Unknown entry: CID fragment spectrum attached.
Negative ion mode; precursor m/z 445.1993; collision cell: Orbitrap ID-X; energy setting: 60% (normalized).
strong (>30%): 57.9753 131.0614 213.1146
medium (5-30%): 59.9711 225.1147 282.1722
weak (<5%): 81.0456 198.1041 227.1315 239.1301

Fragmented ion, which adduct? [M-H]-. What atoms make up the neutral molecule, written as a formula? C24H26N6O3. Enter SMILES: Cc1ccc(Nc2nc(C)cc(N3CCN(C(=O)Nc4ccc5c(c4)OCO5)CC3)n2)cc1. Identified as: N-(2H-1,3-BENZODIOXOL-5-YL)-4-{6-METHYL-2-[(4-METHYLPHENYL)AMINO]PYRIMIDIN-4-YL}PIPERAZINE-1-CARBOXAMIDE.
